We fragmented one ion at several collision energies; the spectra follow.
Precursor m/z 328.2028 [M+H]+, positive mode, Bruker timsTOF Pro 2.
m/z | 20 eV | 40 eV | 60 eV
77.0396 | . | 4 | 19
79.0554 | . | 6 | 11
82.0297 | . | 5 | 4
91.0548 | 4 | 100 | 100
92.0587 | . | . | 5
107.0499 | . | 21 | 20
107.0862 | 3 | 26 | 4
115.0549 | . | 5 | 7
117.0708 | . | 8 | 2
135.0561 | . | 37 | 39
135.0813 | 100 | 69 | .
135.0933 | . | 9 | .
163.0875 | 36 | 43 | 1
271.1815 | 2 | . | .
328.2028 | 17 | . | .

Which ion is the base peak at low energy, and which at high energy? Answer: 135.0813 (C9H11O+) and 91.0548 (C7H7+), respectively.
formula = C19H25N3O2
smiles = C1CCC1c1nn(C)cc1C(=O)N(C)Cc1ccccc1OCC
